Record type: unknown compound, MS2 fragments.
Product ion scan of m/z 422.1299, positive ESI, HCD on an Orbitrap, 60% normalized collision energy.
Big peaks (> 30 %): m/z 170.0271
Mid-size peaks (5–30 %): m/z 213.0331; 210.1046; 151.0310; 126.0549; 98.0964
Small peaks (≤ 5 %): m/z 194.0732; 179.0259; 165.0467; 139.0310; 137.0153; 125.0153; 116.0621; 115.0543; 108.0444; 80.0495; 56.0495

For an [M+H]+ ion, the uncharged species has mass 422.1299 - 1.0073 = 421.1226 Da.
Elemental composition C20H24ClN3O3S (-0.2 ppm, RDBE 10), picked from 97 formulas within 5 ppm.
Annotated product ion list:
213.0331 C8H9N2O3S+, loss of C12H16ClN
210.1046 C12H17ClN+, loss of C8H8N2O3S
194.0732 C11H13ClN+, loss of C9H12N2O3S
170.0271 C7H8NO2S+, loss of C13H17ClN2O
151.0310 C9H8Cl+, loss of C11H17N3O3S
125.0153 C7H6Cl+, loss of C13H19N3O3S; chlorobenzyl
98.0964 C6H12N+, loss of C14H13ClN2O3S
80.0495 C5H6N+, loss of C15H19ClN2O3S
56.0495 C3H6N+, loss of C17H19ClN2O3S
Substructures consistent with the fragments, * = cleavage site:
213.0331 *C(=O)NCc1ncccc1S(C)(=O)=O
210.1046 *N1CCC(C)(c2ccc(Cl)cc2)CC1
194.0732 *N1CCC(*)(c2ccc(Cl)cc2)CC1
170.0271 *Cc1ncccc1S(C)(=O)=O
Correct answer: O=S(C)(=O)c1cccnc1CNC(=O)N1CCC(C)(c2ccc(Cl)cc2)CC1 with formula C20H24ClN3O3S
